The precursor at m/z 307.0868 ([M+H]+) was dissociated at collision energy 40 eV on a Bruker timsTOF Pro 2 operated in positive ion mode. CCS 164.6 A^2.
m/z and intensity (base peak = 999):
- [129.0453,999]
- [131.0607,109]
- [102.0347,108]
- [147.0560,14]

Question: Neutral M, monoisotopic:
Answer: 306.0787
Question: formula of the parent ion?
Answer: C13H15N4O3S+
Question: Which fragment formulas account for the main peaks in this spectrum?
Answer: 131.0607 C8H7N2+, 129.0453 C8H5N2+
Question: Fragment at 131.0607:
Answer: C8H7N2+
Question: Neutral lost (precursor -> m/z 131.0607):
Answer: C5H8N2O3S
Question: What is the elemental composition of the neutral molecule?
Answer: C13H14N4O3S
Question: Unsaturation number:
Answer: 9
Question: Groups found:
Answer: amide, sulfonamide, benzene ring, pyrrolidine
Question: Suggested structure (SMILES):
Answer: NS(=O)(=O)C1CCN(C(=O)c2cnc3ccccc3n2)C1
